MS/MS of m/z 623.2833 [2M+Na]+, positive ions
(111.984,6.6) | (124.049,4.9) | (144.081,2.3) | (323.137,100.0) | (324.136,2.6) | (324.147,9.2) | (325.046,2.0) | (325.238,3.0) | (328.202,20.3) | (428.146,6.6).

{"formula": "C17H20N2O3", "fragments": "323.137 C17H20N2NaO3+", "smiles": "O1CCN(C(=O)c2ncoc2CC)CC1Cc1ccccc1", "instrument": "Bruker timsTOF Pro 2", "collision_energy": "60 eV", "ccs": "252.2"}
